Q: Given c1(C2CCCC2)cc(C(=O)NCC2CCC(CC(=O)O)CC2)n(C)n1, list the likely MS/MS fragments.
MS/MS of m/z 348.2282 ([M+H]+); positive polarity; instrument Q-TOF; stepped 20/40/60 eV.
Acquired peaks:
Peak m/z	intensity
348.229	100.0
177.103	33.3
83.060	18.7
151.123	12.2
95.086	10.1
109.040	9.8
126.067	3.9
136.113	3.7
330.217	3.1
93.070	2.5
109.102	2.2
67.054	2.2
194.129	2.1
